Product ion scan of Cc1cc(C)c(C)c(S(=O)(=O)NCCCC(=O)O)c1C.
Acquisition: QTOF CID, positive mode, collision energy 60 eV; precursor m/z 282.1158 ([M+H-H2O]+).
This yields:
strong (>30%): 77.039 79.054 91.054 105.070 115.055 117.070
medium (5-30%): 65.039 103.054 107.086 116.063 118.080 133.102
